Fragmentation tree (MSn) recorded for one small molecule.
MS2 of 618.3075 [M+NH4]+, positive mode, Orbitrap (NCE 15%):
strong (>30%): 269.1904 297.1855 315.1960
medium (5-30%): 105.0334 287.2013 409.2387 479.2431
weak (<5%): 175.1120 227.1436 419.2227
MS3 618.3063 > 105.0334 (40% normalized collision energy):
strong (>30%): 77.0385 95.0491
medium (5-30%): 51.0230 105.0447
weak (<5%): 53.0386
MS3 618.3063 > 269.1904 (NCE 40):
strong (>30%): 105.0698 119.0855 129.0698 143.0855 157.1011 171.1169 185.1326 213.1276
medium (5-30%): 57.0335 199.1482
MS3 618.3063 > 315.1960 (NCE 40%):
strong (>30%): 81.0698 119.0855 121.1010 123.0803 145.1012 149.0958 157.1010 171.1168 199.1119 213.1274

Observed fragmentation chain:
C36H44NO8+ -(C29H39NO7)-> C7H5O+
C36H44NO8+ -(C16H17NO5)-> C20H27O3+
FORMULA	C36H40O8
SMILES	CC(=O)OC12CC(C)C(OC(=O)c3ccccc3)C1C=C(C)C(OC(=O)c1ccccc1)CC(=O)C(C)(C)C=CC(C)C2=O
